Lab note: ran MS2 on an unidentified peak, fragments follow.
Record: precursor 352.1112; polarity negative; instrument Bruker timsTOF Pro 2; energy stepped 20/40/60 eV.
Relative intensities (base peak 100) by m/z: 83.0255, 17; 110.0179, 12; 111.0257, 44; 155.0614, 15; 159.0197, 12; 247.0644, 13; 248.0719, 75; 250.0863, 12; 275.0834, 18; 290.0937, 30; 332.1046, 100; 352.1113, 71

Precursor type [M-H]-; M(neutral) = 352.1112 + 1.0073 = 353.1185 Da.
Of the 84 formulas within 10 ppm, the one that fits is C19H16FN3O3 (+2.6 ppm, RDBE 13).
Identify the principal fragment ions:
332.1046 C19H14N3O3-, loss of hydrogen fluoride (FH)
290.0937 C17H12N3O2-, loss of C2H3FO
250.0863 C16H12NO2-, loss of C3H3FN2O
248.0719 C16H10NO2-, loss of C3H5FN2O
155.0614 C10H7N2-, loss of C9H8FNO3
111.0257 C6H4FO-, loss of C13H11N3O2
83.0255 C3H3N2O-, loss of C16H12FNO2
Substructure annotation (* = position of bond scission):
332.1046 *c1cccc(O)c1C(=O)N1Cc2ccccc2CC1c1nnc(C)o1
250.0863 *c1cccc(O)c1C(=O)N1Cc2ccccc2CC1*
248.0719 *c1cccc(O)c1C(=O)N1Cc2ccccc2CC1*
111.0257 *c1c(O)cccc1F
This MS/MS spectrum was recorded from Cc1nnc(C2Cc3ccccc3CN2C(=O)c2c(O)cccc2F)o1, which has the formula C19H16FN3O3.
